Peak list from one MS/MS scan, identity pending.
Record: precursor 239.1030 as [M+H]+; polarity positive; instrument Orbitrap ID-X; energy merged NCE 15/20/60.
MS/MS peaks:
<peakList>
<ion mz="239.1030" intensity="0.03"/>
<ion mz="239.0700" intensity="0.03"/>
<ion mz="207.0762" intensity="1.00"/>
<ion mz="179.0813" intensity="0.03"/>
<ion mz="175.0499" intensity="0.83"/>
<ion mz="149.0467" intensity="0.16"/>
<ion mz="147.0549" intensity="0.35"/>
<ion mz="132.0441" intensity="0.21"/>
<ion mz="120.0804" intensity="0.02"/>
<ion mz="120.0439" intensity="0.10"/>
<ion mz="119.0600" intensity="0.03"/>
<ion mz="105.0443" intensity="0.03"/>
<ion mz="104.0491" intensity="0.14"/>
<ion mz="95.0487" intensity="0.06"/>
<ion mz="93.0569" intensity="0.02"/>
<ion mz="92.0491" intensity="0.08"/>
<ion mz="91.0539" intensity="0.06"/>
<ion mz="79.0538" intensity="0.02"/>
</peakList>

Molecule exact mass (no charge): 238.0954. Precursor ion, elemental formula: C11H15N2O4+. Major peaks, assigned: 207.0762 C10H11N2O3+, 175.0499 C9H7N2O2+, 149.0467 C8H7NO2+, 147.0549 C8H7N2O+, 132.0441 C8H6NO+, 120.0439 C7H6NO+, 104.0491 C7H6N+, 91.0539 C7H7+. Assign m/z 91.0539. C7H7+. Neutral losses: CH4O (methanol) to 207.0762. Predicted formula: C11H14N2O4. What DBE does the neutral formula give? 6. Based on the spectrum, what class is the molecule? Benzenoids / Benzene and substituted derivatives. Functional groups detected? methoxy; carbamate; benzene ring. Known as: Obtucarbamate A. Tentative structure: COC(=O)Nc1ccc(C)c(NC(=O)OC)c1.
